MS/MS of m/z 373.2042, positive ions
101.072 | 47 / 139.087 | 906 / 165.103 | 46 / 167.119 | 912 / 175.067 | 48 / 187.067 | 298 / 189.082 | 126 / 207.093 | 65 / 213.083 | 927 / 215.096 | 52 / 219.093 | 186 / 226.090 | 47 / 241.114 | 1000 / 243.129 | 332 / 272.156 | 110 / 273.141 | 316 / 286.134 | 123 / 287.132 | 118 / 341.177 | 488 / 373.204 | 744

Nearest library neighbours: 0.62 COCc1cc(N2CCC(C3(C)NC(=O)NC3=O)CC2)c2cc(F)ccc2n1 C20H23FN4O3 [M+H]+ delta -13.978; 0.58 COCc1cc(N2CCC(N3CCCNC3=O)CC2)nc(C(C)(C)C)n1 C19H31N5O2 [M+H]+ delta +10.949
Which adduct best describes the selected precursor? [M+H]+
Chemical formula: C20H25FN4O2
What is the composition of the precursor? C20H26FN4O2+
Formula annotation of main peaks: 341.177 C19H22FN4O+; 241.114 C15H14FN2+; 213.083 C13H10FN2+
Identify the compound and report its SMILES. N1CCCN(C2CCN(c3cc(COC)nc4ccc(F)cc34)CC2)C1=O
Instrument: Bruker timsTOF Pro 2
Collision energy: 40 eV
Collision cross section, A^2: 191.8
